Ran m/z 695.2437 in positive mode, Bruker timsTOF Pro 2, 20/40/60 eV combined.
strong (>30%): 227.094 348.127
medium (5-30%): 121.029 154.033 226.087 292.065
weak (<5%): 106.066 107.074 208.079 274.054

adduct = [2M+H]+
formula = C18H21NO4S
fragments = 348.127 C18H22NO4S+; 292.065 C14H14NO4S+; 274.054 C14H12NO3S+; 226.087 C14H12NO2+; 154.033 C7H8NOS+; 121.029 C7H5O2+; 107.074 C7H9N+
smiles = c1c(CS(=O)(=O)C(C)(C)C)cccc1NC(=O)c1ccccc1O
name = 2-hydroxy-N-{3-[(2-methylpropane-2-sulfonyl)methyl]phenyl}benzamide
